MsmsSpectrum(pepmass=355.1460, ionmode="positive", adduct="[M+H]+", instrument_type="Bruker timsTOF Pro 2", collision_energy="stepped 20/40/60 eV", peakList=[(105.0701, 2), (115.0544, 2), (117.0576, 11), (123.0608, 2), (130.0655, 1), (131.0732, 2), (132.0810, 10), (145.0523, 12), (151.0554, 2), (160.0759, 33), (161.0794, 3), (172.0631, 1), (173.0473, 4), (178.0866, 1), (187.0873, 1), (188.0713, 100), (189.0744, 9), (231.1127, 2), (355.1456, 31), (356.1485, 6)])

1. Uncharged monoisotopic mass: 354.1380
2. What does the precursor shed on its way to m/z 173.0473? C10H13FNO
3. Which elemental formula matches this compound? C20H19FN2O3
4. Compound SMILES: CC1(C)C(=O)Nc2cc(C(=O)N3CCOc4cccc(F)c4C3)ccc21
5. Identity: 6-(6-fluoro-2,3,4,5-tetrahydro-1,4-benzoxazepine-4-carbonyl)-3,3-dimethyl-2,3-dihydro-1H-indol-2-one
